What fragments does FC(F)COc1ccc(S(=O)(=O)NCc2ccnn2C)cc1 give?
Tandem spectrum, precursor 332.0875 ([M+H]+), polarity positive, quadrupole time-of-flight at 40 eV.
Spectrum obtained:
81.045|0.03 "C4H5N2+"
82.053|0.04 "C4H6N2+"
83.061|0.21 "C4H7N2+"
95.060|1.00 "C5H7N2+"
96.059|0.16
109.045|0.05 "C7H6F+"
110.072|0.42 "C5H8N3+"
111.024|0.08
157.046|0.19 "C8H7F2O+"
173.041|0.16
185.053|0.16
221.008|0.24 "C8H7F2O3S+"
Ion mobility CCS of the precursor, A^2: 177.4
